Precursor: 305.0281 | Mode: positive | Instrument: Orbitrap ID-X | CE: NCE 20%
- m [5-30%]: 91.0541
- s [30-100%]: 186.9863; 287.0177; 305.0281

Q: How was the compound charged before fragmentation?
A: [M+H]+
Q: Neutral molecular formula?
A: C14H13BrN2O
Q: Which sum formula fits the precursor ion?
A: C14H14BrN2O+
Q: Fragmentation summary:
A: 287.0177 C14H12BrN2+, 186.9863 C6H8BrN2+, 91.0541 C7H7+
Q: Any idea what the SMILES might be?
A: Cc1nc(NC(=O)Cc2ccccc2)ccc1Br
Q: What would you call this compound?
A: N-(5-bromo-6-methylpyridin-2-yl)-2-phenylacetamide
